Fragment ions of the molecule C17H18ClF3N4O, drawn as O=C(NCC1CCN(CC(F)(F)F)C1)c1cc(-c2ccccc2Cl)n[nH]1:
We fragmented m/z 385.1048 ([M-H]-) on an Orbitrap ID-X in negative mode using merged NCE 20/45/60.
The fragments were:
"40.0189","5" (C2H2N-)
"65.0141","17" (C3HN2-)
"135.9958","3"
"141.0456","3" (C9H5N2-)
"177.0223","18" (C9H6ClN2-)
"385.1049","100" (C17H17ClF3N4O-)
